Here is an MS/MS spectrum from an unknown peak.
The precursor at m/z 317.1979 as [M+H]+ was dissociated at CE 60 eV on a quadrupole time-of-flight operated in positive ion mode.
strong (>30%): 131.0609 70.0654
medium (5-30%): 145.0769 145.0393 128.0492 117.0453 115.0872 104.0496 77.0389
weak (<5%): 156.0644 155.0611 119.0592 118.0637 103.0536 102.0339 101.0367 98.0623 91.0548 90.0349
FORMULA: C17H24N4O2
SMILES: O=C(Nc1ccccc1C#N)C(C)N(C)CC(=O)NC(C)(C)C
